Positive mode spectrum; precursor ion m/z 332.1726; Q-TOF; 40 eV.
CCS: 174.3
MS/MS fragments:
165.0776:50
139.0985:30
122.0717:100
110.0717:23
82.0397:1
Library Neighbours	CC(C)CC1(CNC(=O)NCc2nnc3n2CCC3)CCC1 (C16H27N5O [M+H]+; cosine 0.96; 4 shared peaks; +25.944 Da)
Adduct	[M+H]+
Formula	C16H21N5O3
Smiles	O=C(NCc1nnc2n1CCC2)NCC(O)COc1ccccc1
